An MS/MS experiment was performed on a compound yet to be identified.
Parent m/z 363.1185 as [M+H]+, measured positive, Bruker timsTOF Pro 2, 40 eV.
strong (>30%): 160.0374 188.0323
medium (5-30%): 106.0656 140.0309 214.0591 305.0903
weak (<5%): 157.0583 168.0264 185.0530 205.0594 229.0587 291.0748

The [M+H]+ assignment implies a neutral mass of 363.1185 - 1.0073 = 362.1112 Da.
Only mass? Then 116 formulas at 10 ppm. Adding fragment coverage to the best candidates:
C13H14F4N6O2 -0.6 ppm, 100%
C12H15N10O2P -1.3 ppm, 100%
C16H13F3N6O +2.6 ppm, 100%
Candidates C16H13F3N6O and C13H14F4N6O2 explain the spectrum equally; C16H13F3N6O is correct (+2.6 ppm, RDBE 12).
Formulas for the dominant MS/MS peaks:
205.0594 C8H8F3N2O+, loss of C8H6N4
188.0323 C8H5F3NO+, loss of C8H9N5
185.0530 C8H7F2N2O+, loss of C8H7FN4
168.0264 C8H4F2NO+, loss of C8H10FN5
160.0374 C7H5F3N+, loss of C9H9N5O
140.0309 C7H4F2N+, loss of C9H10FN5O
106.0656 C7H8N+, loss of C9H6F3N5O
The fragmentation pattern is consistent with Cc1nc(C(F)(F)F)ccc1C(=O)NC(c1ccccc1)c1nnn[nH]1, formula C16H13F3N6O.
